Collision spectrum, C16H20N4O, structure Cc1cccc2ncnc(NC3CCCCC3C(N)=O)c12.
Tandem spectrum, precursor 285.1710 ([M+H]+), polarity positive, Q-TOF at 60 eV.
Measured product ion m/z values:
mz  abundance  Annotation
79.055  17  C6H7+
81.071  26  C6H9+
89.040  27  C7H5+
116.050  69
133.077  13
142.053  16  C9H6N2+
143.061  100  C9H7N2+
157.066  37
160.088  25  C9H10N3+
170.072  12  C10H8N3+
184.087  11  C11H10N3+
186.067  84
